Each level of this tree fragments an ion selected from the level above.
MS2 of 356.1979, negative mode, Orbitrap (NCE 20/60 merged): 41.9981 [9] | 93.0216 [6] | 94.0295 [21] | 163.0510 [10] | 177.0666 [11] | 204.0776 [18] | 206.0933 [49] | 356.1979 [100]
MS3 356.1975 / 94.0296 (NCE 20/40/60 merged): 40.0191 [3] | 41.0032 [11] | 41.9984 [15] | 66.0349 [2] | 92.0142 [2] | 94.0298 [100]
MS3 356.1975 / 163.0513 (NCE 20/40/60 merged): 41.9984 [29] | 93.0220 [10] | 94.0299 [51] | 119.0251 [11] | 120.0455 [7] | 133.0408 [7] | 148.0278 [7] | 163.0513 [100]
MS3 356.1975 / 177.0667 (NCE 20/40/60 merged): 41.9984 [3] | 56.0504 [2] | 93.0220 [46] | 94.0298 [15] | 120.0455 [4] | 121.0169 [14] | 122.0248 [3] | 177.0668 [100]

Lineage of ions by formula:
C20H26N3O3-, minus C15H22N2O2 gives C5H4NO-
C20H26N3O3-, minus C12H19NO gives C8H7N2O2-
C20H26N3O3-, minus C11H17NO gives C9H9N2O2-
Question: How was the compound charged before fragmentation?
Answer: [M-H]-
Question: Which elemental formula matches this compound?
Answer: C20H27N3O3
Question: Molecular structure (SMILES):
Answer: c1(=O)ccc(C(=O)N2CCN(C(=O)C3CC3C3CCCCC3)CC2)c[nH]1
